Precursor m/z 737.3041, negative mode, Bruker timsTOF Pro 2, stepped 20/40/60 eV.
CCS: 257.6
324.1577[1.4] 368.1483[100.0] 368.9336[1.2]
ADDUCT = [2M-H]-
FORMULA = C19H22F3NO3
RDBE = 8
NAME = 3-(1-{2-[4-(trifluoromethyl)phenyl]cyclopropanecarbonyl}piperidin-3-yl)propanoic acid
SMILES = O=C(O)CCC1CCCN(C(=O)C2CC2c2ccc(C(F)(F)F)cc2)C1
